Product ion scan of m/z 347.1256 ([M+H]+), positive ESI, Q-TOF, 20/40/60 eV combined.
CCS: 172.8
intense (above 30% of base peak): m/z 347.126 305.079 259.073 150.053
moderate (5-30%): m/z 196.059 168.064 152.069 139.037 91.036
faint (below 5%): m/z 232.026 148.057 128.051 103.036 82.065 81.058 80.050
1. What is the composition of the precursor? C12H22F3N2O4S+
2. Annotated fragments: 305.079 C9H16F3N2O4S+; 259.073 C8H14F3N2O2S+; 150.053 C6H7F3N+
3. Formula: C12H21F3N2O4S
4. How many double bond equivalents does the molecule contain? 2
5. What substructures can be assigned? ester, tertiary amine, sulfonamide, pyrrolidine, trifluoromethyl
6. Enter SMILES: CC(C)OC(=O)CN1CC(C(F)(F)F)C(S(=O)(=O)N(C)C)C1
7. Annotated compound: rac-propan-2-yl 2-[(3R,4R)-3-(dimethylsulfamoyl)-4-(trifluoromethyl)pyrrolidin-1-yl]acetate
